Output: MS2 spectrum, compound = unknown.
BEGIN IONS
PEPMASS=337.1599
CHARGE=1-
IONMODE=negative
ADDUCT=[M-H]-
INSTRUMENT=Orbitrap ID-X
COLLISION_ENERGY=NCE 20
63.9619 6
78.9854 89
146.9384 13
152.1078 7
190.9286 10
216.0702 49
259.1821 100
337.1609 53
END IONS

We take [M-H]-, so the intact neutral weighs 337.1599 + 1.0073 = 338.1672 Da.
5 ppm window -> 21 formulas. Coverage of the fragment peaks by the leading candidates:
C14H27FN2O4S -1.1 ppm, 92%
C17H26N2O3S +2.3 ppm, 92%
C15H31O4PS -2.6 ppm, 35%
C13H25F2N4O2P -3.4 ppm, 39%
Rather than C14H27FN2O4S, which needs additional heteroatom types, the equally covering C17H26N2O3S is selected (+2.3 ppm, RDBE 6).
With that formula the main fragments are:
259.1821 C16H23N2O-, loss of CH2O2S
216.0702 C9H14NO3S-, loss of C8H11N
78.9854 CH3O2S-, loss of C16H22N2O
63.9619 O2S-, loss of C17H25N2O
It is 2-[cyclohexyl(methylsulfonyl)amino]-N-(2,5-dimethylphenyl)acetamide, C17H26N2O3S; SMILES string Cc1ccc(C)c(NC(=O)CN(C2CCCCC2)S(C)(=O)=O)c1.
